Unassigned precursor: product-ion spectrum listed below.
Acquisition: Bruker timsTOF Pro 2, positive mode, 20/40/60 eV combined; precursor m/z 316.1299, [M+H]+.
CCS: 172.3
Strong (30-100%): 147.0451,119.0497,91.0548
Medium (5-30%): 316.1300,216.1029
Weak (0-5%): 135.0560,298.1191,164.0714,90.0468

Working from [M+H]+: M = 316.1299 - 1.0073 = 315.1226 Da.
Candidate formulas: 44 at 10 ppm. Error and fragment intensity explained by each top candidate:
C9H17N9O2S +0.1 ppm, 100%
C13H18FN3O5 -1.3 ppm, 100%
C16H17N3O4 +2.3 ppm, 100%
C11H18ClN7O2 +5.0 ppm, 100%
Tied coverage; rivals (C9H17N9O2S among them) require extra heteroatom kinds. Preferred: C16H17N3O4, +2.3 ppm, RDBE 10.
So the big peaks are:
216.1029 C13H14NO2+, loss of C3H4N2O2
147.0451 C9H7O2+, loss of C7H11N3O2
119.0497 C8H7O+, loss of C8H11N3O3
91.0548 C7H7+, loss of C9H11N3O4; benzyl/tropylium
Substructures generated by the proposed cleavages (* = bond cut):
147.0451 *C(=O)c1ccc2c(c1)COC2
119.0497 *c1ccc2c(c1)COC2
Identified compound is N-[(3S,4S)-4-(1H-pyrazol-4-yloxy)oxolan-3-yl]-1,3-dihydro-2-benzofuran-5-carboxamide; C16H17N3O4; O=C(NC1COCC1Oc1cn[nH]c1)c1ccc2c(c1)COC2
